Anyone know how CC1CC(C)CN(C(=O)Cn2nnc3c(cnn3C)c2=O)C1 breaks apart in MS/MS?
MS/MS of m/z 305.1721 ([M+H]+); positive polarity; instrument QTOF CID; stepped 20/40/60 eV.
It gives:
<mz_array>81.022 81.046 82.029 97.102 108.057 109.040 112.113 114.128 126.128 136.051 140.108 164.057 192.052 305.173</mz_array>
<intensity_array>60 32 91 31 39 695 105 999 60 82 53 647 616 273</intensity_array>
Ion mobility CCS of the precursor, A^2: 170.4
